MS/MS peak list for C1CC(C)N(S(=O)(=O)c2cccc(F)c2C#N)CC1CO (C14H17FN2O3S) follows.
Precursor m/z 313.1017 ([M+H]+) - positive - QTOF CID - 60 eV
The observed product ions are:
mass/charge   Abundance  Annotation
    67.0540          37       C5H7+
    77.0381          41       C6H5+
    79.0544          28       C6H7+
    81.0571          39      C5H7N+
    90.0339          81
    95.0851          43      C7H11+
    96.0814          97     C6H10N+
    99.0102          53
   100.0183         487      C7H2N+
   114.0919         381    C6H12NO+
   118.0284          36
   120.0245        1000     C7H3FN+
   138.0363          51
   139.9969          32    C6H3FNS+
   148.0310         386
   183.9871          35  C7H3FNO2S+
